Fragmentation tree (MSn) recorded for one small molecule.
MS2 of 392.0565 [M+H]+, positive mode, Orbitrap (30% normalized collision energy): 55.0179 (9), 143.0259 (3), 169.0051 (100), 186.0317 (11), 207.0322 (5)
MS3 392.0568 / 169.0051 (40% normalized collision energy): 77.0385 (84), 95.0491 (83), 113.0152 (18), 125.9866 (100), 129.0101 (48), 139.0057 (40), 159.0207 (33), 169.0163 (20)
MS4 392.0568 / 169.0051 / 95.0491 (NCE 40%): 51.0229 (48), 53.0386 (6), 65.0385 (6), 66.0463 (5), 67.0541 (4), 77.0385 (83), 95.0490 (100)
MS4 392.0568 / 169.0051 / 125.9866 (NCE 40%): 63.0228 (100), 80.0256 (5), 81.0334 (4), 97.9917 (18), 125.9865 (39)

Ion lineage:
C18H16Cl2N3O3+, minus C10H10ClN3O gives C8H6ClO2+, minus C2H3O gives C6H3ClO+
FORMULA: C18H15Cl2N3O3
SMILES: c1(-c2noc(CCNC(=O)c3ccc(Cl)c(OC)c3)n2)cccc(Cl)c1
